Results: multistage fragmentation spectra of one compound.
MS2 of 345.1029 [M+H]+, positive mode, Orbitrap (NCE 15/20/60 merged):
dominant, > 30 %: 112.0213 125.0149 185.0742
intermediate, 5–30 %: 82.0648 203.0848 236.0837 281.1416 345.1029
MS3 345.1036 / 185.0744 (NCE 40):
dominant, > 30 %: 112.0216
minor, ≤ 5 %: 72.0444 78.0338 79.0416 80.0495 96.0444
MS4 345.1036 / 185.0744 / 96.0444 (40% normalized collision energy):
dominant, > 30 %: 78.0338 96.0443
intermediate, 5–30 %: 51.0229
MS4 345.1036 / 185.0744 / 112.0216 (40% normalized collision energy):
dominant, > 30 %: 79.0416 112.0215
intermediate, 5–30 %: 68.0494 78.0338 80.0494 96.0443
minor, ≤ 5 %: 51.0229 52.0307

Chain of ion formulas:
C15H22ClN2O3S+, minus C7H9ClO2 gives C8H13N2OS+, minus C3H7NS gives C5H6NO+
C15H22ClN2O3S+, minus C7H9ClO2 gives C8H13N2OS+, minus C3H7NO gives C5H6NS+
Proposed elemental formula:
C15H21ClN2O3S
Tentative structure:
CN(C)C(=O)C1CCN(S(=O)(=O)Cc2ccc(Cl)cc2)CC1
